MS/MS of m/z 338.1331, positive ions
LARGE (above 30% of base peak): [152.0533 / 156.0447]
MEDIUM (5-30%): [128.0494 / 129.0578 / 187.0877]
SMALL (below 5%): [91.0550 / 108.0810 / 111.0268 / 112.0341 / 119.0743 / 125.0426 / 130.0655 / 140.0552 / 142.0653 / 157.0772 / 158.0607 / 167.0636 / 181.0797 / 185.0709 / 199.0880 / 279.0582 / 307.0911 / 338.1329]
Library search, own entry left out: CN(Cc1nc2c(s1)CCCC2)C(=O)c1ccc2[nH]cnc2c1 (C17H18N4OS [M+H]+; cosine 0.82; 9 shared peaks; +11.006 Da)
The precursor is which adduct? [M+H]+
Formula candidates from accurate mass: C17H24NO2PS (-2.1 ppm), C19H19N3OS (+2.8 ppm), C8H19ClF3N7O2 (+5.2 ppm), C14H19F4N3S (+6.7 ppm); 59 CHNOPSFCl formulas within 10 ppm
Provide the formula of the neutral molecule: C19H19N3OS
What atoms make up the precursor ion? C19H20N3OS+
Determine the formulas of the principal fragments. 187.0877 C11H11N2O+, 181.0797 C9H13N2S+, 158.0607 C10H8NO+, 156.0447 C10H6NO+, 152.0533 C8H10NS+, 130.0655 C9H8N+, 129.0578 C9H7N+, 128.0494 C9H6N+
Best-matching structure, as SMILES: CN(Cc1nc2c(s1)CCCC2)C(=O)c1ccc2ncccc2c1
Instrument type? Bruker timsTOF Pro 2
CE: 40 eV
CCS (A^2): 185.4
